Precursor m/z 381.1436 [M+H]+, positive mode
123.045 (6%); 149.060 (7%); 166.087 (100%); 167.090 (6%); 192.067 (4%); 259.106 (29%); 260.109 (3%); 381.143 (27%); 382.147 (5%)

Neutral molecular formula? C19H19F3N2O3. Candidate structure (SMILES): O=C(NCCc1ccc(C(F)(F)F)cc1)N1CCOc2cc(O)ccc2C1. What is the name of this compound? 8-hydroxy-N-{2-[4-(trifluoromethyl)phenyl]ethyl}-2,3,4,5-tetrahydro-1,4-benzoxazepine-4-carboxamide. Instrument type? Bruker timsTOF Pro 2. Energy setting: 20 eV.
